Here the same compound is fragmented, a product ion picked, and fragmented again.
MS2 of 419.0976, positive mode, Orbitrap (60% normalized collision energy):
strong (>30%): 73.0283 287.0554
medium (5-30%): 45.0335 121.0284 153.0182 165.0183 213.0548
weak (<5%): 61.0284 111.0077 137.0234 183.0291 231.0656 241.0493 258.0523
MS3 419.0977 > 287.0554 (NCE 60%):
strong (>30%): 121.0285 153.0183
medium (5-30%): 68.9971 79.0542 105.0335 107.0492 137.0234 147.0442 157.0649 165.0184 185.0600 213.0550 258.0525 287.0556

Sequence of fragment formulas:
C20H19O10+ -(C5H8O4)-> C15H11O6+
Q: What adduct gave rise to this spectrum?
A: [M+H]+
Q: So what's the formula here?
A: C20H18O10
Q: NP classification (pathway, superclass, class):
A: Shikimates and Phenylpropanoids / Flavonoids / Flavonols
Q: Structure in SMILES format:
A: O=c1c(OC2OCC(O)C(O)C2O)c(-c2ccc(O)cc2)oc2cc(O)cc(O)c12
